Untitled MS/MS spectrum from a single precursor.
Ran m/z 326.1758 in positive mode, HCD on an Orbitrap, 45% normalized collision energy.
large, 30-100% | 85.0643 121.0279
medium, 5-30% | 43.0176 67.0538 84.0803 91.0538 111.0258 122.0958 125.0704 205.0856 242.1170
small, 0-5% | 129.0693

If [M+H]+ is correct, the neutral compound is 326.1758 - 1.0073 = 325.1685 Da.
We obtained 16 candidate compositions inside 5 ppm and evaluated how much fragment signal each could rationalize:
C13H23N7OS +0.1 ppm, 58%
C14H29Cl2N3O -0.8 ppm, 69%
C17H24FNO4 -1.3 ppm, 83%
C20H23NO3 +2.2 ppm, 88%
C15H24ClN5O +4.9 ppm, 88%
Equal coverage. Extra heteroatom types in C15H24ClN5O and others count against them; C20H23NO3 stands (+2.2 ppm, RDBE 10).
Consistent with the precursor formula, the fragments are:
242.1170 C15H16NO2+, loss of C5H8O
205.0856 C12H13O3+, loss of C8H11N
129.0693 C10H9+, loss of C10H15NO3
122.0958 C8H12N+, loss of C12H12O3
121.0279 C7H5O2+, loss of C13H19NO
91.0538 C7H7+, loss of C13H17NO3
85.0643 C5H9O+, loss of C15H15NO2
67.0538 C5H7+, loss of C15H17NO3
43.0176 C2H3O+, loss of C18H21NO2
So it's Cc1cccc(C)c1NC(=O)c1ccc(OCC2CCCO2)cc1, which fits C20H23NO3.
